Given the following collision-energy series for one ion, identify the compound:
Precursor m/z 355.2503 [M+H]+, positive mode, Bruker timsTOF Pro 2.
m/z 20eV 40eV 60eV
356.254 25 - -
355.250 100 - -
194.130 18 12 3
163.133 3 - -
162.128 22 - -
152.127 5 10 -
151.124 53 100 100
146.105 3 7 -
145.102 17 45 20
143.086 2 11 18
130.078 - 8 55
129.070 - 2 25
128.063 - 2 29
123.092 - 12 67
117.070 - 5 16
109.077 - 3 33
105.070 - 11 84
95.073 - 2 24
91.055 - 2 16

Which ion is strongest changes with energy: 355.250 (C21H31N4O+) at the low end, 151.124 (C9H15N2+) at the high end.
{"fragments": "194.130 C10H16N3O+, 162.128 C11H16N+, 151.124 C9H15N2+, 145.102 C11H13+, 143.086 C11H11+, 130.078 C10H10+, 129.070 C10H9+, 128.063 C10H8+", "formula": "C21H30N4O", "smiles": "Cc1ccc(CC2CN(C(=O)NC(C)Cc3c(C)nn(C)c3C)C2)cc1"}
